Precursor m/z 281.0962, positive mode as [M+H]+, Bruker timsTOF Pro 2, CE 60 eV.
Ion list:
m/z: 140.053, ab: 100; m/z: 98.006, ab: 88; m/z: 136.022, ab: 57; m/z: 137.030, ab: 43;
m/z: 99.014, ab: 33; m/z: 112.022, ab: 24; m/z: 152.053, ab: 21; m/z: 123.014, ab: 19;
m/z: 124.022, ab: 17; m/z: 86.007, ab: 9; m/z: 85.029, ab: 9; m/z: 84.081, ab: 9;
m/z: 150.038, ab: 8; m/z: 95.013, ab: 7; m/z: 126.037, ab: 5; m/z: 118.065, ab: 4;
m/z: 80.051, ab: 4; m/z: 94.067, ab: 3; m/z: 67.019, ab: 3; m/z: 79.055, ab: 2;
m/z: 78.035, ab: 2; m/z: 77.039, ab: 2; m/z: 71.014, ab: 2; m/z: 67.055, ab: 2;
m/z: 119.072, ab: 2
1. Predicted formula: C13H16N2O3S
2. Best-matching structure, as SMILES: O=C(O)C1CC1C(=O)N1CCCC(c2nccs2)C1
